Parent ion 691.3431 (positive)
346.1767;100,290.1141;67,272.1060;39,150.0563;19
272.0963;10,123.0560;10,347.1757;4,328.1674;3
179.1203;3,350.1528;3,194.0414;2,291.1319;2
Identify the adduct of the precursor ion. [2M+H]+. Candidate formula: C18H23N3O4. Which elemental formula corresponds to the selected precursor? C36H47N6O8+. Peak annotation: 346.1767 C18H24N3O4+; 328.1674 C18H22N3O3+; 290.1141 C14H16N3O4+; 150.0563 C8H8NO2+; 123.0560 C6H7N2O+. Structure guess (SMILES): CCc1c(C(=O)Nc2ccc(C(=O)O)c(OC)c2)cnn1C(C)(C)C. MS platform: Bruker timsTOF Pro 2. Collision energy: stepped 20/40/60 eV. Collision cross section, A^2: 285.0.
